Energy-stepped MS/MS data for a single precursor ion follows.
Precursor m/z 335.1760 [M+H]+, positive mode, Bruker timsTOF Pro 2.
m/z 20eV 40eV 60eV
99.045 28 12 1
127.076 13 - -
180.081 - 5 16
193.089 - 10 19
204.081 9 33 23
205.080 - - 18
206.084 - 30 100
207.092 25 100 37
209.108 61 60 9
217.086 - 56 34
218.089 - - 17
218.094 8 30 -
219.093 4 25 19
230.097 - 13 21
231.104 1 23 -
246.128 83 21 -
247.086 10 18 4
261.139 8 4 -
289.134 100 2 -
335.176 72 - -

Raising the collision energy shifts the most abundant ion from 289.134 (C19H17N2O+) to 206.084 (C14H10N2+).
Q: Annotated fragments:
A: 289.134 C19H17N2O+; 247.086 C16H11N2O+; 219.093 C15H11N2+; 209.108 C14H13N2+; 207.092 C14H11N2+; 206.084 C14H10N2+; 193.089 C14H11N+; 127.076 C7H11O2+
Q: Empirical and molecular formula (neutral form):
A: C21H22N2O2
Q: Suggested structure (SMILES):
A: CCOC1CC(C(=O)Nc2c(-c3ccccc3)[nH]c3ccccc23)C1
Q: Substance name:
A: 3-ethoxy-N-(2-phenyl-1H-indol-3-yl)cyclobutane-1-carboxamide
